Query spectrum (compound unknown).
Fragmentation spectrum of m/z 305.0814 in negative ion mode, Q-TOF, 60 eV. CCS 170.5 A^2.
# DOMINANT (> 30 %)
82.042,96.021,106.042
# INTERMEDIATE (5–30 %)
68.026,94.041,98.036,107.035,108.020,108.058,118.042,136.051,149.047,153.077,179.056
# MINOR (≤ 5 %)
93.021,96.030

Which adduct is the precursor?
[M-H]-
Precursor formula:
C14H14ClN4O2-
Fragment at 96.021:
C3H2N3O-
Molecular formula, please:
C14H15ClN4O2
Candidate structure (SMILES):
Cc1ccc(Cl)cc1C(=O)NC1CCOC1c1ncn[nH]1
